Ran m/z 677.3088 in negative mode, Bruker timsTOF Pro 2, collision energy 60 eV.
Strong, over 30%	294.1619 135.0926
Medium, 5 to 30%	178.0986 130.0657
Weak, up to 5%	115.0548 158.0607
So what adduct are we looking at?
[2M-H]-
What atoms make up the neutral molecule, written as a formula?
C19H21N3O3
Structure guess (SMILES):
Cc1nc(C(C)C)ncc1C(=O)NC1CC(C(=O)O)c2ccccc21
Record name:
3-[4-methyl-2-(propan-2-yl)pyrimidine-5-amido]-2,3-dihydro-1H-indene-1-carboxylic acid
